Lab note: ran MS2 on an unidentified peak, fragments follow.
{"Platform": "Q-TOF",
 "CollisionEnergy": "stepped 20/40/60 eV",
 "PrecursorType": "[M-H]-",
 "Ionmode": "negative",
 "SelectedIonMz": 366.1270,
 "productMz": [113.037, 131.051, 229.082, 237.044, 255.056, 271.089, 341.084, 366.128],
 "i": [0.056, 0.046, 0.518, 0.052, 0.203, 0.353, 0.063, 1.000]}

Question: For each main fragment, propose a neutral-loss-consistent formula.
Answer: 271.089 C15H12FN2O2-
Question: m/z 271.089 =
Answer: C15H12FN2O2-
Question: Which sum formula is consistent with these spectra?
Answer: C20H18FN3O3
Question: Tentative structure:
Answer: Cc1noc(C)c1CC(=O)Nc1cccc(C(=O)Nc2ccc(F)cc2)c1
Question: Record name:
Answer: 3-[2-(3,5-dimethyl-1,2-oxazol-4-yl)acetamido]-N-(4-fluorophenyl)benzamide
